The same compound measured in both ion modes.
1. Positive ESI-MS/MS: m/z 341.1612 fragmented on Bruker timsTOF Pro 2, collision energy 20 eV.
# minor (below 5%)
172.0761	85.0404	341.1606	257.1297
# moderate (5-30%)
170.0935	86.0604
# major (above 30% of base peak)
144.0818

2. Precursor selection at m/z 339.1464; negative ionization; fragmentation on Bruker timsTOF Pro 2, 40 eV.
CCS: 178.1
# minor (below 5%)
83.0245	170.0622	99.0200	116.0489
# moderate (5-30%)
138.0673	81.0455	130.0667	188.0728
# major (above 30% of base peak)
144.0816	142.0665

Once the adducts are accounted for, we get 340.1539 from 341.1612 as [M+H]+, 340.1537 from 339.1464 as [M-H]-.
FORMULA: C18H20N4O3
FRAGMENTS: from the [M+H]+ precursor, 172.0761 C11H10NO+, 170.0935 C7H12N3O2+, 144.0818 C10H10N+, 86.0604 C4H8NO+, 85.0404 C3H5N2O+
SMILES: C1CN(C(=O)Cc2c[nH]c3c(C)cccc23)C(c2nnc(C)o2)CO1
